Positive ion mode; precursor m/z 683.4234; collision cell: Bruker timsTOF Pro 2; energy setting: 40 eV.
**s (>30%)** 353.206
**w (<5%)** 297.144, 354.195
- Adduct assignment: [2M+Na]+
- Monoisotopic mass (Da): 330.2168
- Give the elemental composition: C17H26N6O
- Precursor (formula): C34H52N12NaO2+
- Record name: 1-(1-tert-butyl-5-methyl-1H-pyrazole-4-carbonyl)-2-(5-methyl-1H-1,2,4-triazol-3-yl)piperidine
- Proposed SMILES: Cc1nc(C2CCCCN2C(=O)c2cnn(C(C)(C)C)c2C)n[nH]1
